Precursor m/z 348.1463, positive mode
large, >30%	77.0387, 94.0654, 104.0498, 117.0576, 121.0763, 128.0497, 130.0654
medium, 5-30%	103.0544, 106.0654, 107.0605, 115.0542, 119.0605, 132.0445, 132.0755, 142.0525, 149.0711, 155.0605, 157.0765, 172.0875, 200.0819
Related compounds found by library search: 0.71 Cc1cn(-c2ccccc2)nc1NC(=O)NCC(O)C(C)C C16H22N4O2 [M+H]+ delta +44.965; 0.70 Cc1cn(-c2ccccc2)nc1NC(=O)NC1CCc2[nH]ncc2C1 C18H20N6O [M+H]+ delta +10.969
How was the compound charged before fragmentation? [M+H]+
Neutral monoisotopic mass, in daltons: 347.1382
Formulas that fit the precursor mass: C19H17N5O2 (+2.3 ppm), C18H22ClN3O2 (-3.0 ppm), C11H21N7O4S (+4.2 ppm), C18H21NO6 (+6.2 ppm), C16H21N5O2S (-7.4 ppm); 63 CHNOPSFCl formulas within 10 ppm
Determine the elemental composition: C19H17N5O2
Which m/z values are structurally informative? 77.0387 = phenyl
Which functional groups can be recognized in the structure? lactam, urea, benzene ring, pyrazole
Structural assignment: Cc1cn(-c2ccccc2)nc1NC(=O)Nc1ccc2c(c1)CC(=O)N2
MS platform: Bruker timsTOF Pro 2
CE: 60 eV
CCS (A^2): 190.0
